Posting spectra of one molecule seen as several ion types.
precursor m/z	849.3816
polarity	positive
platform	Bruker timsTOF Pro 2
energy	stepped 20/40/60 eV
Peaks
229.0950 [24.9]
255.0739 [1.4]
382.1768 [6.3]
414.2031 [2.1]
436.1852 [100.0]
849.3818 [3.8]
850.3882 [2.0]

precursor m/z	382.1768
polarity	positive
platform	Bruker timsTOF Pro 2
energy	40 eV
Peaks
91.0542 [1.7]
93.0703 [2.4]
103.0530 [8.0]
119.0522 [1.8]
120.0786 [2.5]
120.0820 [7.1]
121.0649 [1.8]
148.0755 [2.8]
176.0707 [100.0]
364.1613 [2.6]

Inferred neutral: 413.1962 from 849.3816 as [2M+Na]+, 413.1957 from 382.1768 as [M+H-CH3OH]+
Write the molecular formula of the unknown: C22H27N3O5
Fragment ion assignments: from the [2M+Na]+ precursor, 436.1852 C22H27N3NaO5+; 382.1768 C21H24N3O4+; 229.0950 C11H14N2NaO2+
Deduced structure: c1cc(OC)c(N2CCCC2=O)cc1NC(=O)c1[nH]c(C)c(C(=O)OC)c1CCC
State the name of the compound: methyl 5-{[4-methoxy-3-(2-oxopyrrolidin-1-yl)phenyl]carbamoyl}-2-methyl-4-propyl-1H-pyrrole-3-carboxylate
